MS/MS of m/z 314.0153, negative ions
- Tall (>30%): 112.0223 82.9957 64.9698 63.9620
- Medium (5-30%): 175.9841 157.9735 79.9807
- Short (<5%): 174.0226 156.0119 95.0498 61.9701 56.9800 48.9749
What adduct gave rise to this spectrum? [M-H]-. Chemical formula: C12H13NO5S2. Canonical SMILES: Cc1oc(C)c(S(=O)(=O)NCc2ccsc2)c1C(=O)O. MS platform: Orbitrap ID-X. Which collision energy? NCE 60.
